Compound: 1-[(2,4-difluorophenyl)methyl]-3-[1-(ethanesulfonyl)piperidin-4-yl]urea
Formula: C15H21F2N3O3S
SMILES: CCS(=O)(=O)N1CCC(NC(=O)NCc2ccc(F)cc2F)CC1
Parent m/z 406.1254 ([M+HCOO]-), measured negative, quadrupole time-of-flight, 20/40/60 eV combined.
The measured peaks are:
BEGIN PEAKS
93.003;2 = C2H5O2S-
108.013;4 = C2H6NO2S-
113.020;4
163.054;3 = C5H11N2O2S-
191.086;35
216.082;12
340.116;18
360.121;100 = C15H20F2N3O3S-
406.125;68
END PEAKS
